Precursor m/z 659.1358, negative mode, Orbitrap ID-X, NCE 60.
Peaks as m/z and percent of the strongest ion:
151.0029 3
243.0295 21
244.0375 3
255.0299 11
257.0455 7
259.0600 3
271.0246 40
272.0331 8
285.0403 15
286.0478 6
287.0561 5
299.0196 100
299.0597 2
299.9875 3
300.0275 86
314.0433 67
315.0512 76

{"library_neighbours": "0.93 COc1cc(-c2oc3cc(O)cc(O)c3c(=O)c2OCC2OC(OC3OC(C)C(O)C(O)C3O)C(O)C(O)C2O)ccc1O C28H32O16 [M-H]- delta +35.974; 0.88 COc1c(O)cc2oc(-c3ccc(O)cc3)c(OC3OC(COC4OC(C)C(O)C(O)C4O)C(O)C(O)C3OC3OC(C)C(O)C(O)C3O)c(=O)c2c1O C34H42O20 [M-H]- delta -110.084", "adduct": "[M+Cl]-", "formula": "C28H32O16", "np_class": "Shikimates and Phenylpropanoids / Flavonoids", "smiles": "COc1cc(-c2oc3cc(O)cc(O)c3c(=O)c2OC2OC(COC3OC(C)C(O)C(O)C3O)C(O)C(O)C2O)ccc1O"}
